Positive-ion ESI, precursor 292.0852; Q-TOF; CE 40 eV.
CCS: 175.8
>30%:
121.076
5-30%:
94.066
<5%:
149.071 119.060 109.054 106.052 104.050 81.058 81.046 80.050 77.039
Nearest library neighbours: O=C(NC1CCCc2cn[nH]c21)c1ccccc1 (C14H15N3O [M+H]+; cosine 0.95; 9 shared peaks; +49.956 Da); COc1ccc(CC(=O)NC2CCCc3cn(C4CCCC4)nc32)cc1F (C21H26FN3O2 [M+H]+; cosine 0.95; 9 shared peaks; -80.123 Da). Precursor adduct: [M+H]+. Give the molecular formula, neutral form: C14H14ClN3O2. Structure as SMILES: O=C(Nc1ccc(O)c(Cl)c1)C1CCc2cn[nH]c2C1. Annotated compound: N-(3-chloro-4-hydroxyphenyl)-4,5,6,7-tetrahydro-1H-indazole-6-carboxamide.
